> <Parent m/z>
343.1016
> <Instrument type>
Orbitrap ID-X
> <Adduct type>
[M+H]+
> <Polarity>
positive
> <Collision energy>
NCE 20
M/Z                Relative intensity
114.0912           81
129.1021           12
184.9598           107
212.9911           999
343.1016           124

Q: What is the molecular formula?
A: C15H23BrN2O2
Q: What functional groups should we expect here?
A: secondary amine, tertiary amine, benzene ring, morpholine, aryl bromide
Q: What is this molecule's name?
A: N-(3-bromo-4-ethoxybenzyl)-2-(morpholin-4-yl)ethanamine
Q: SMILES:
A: CCOc1ccc(CNCCN2CCOCC2)cc1Br
